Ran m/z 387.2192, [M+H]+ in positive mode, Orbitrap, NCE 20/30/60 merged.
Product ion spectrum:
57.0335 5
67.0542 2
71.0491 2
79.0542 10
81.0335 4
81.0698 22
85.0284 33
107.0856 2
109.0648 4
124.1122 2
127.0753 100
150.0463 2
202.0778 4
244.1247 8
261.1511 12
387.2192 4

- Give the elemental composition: C21H27FN4O2
- Best-matching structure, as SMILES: N#Cc1cnc(N2CCC(C3(NC(=O)CCC4CCCO4)CC3)CC2)c(F)c1
